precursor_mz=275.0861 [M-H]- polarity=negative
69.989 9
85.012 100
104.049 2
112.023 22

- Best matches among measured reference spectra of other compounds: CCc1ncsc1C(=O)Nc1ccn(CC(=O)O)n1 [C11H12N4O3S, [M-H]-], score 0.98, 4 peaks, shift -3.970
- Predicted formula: C14H16N2O2S
- Inferred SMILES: c1ccc(C(CO)NC(=O)c2scnc2CC)cc1
- Which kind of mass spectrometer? Bruker timsTOF Pro 2
- CE: 40 eV
- Collision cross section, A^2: 164.9
